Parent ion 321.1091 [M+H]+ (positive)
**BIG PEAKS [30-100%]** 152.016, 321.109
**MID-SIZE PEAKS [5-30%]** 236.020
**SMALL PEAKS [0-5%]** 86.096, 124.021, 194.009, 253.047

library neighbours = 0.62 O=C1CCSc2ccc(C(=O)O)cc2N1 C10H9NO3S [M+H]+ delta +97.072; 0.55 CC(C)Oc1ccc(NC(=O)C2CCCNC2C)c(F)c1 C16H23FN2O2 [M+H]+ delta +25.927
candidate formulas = C16H20N2OS2 (+0.4 ppm), C8H14ClFN10O (-2.0 ppm), C14H21ClO6 (-2.6 ppm); 34 CHNOPSFCl formulas within 5 ppm
formula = C16H20N2OS2
fragments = 236.020 C11H10NOS2+; 194.009 C9H8NS2+; 152.016 C7H6NOS+
smiles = Cc1nc(-c2cccs2)c(CCC(=O)NC2CCCC2)s1
instrument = Orbitrap ID-X
collision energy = NCE 20
